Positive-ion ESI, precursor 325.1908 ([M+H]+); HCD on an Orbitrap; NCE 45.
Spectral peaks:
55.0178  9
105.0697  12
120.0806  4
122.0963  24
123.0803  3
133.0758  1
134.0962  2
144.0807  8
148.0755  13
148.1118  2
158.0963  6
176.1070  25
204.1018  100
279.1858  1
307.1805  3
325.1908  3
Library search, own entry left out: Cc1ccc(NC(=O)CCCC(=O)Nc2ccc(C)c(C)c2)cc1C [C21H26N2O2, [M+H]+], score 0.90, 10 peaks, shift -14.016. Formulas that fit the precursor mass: C20H24N2O2 (-0.8 ppm), C11H26FN6O2P (-1.1 ppm), C12H28N4O4S (+1.2 ppm); 13 CHNOPSFCl formulas within 5 ppm. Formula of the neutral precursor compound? C20H24N2O2. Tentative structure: c1c(C)cc(NC(=O)CCC(=O)Nc2cc(C)cc(C)c2)cc1C.
